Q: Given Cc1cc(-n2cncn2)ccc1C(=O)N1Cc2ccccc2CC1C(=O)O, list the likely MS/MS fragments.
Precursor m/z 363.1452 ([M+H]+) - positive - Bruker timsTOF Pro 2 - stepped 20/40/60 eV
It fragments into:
Mass	relative abundance	annotation
363.1470	100	C20H19N4O3+
319.1564	24	C19H19N4O+
186.0672	21	C10H8N3O+
204.0779	19
159.0689	14	C8H7N4+
158.0724	9	C9H8N3+
131.0619	6
160.0857	5
215.0938	4	C11H11N4O+
142.0660	4	C10H8N+
104.0505	3	C7H6N+
335.1508	3	C19H19N4O2+
132.0522	3
188.0828	3	C10H10N3O+
89.0396	3	C7H5+
115.0556	2	C9H7+
